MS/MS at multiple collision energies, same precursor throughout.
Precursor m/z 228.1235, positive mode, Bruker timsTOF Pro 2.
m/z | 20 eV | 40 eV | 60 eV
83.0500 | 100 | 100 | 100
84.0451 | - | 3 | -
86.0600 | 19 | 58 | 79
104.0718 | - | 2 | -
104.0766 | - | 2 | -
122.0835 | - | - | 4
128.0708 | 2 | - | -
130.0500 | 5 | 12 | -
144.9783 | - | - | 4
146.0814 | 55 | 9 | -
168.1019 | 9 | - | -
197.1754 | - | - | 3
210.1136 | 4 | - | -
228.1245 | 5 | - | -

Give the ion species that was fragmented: [M+H-CH3OH]+. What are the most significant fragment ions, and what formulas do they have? 146.0814 C6H12NO3+; 130.0500 C5H8NO3+; 86.0600 C4H8NO+; 83.0500 C5H7O+. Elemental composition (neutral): C12H21NO5. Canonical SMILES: COC(C)(C)CC(=O)N1CCOCC1CC(=O)O. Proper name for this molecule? 2-[4-(3-methoxy-3-methylbutanoyl)morpholin-3-yl]acetic acid.
